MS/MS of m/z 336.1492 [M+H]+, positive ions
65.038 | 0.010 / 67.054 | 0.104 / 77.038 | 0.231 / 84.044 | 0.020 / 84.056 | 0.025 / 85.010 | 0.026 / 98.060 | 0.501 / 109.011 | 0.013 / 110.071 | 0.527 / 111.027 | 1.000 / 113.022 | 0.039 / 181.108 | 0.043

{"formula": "C15H21N5O2S", "groups": "amide; tertiary amine; morpholine; thiophene", "smiles": "CC(NC(=O)CN1CCOC(c2nncn2C)C1)c1cccs1", "instrument": "Bruker timsTOF Pro 2", "collision_energy": "60 eV", "ccs": "179.7"}
